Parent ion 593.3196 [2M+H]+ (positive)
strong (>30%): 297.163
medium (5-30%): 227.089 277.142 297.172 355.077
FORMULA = C15H24N2O2S
FRAGMENTS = 297.163 C15H25N2O2S+
GROUPS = amide; thiophene
SMILES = c1cc(C(=O)N(CC(C)C)CC(C)(C)C)sc1C(N)=O
NAME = N2-(2,2-dimethylpropyl)-N2-(2-methylpropyl)thiophene-2,5-dicarboxamide
INSTRUMENT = Bruker timsTOF Pro 2
COLLISION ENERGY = 20/40 eV combined
CCS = 234.1
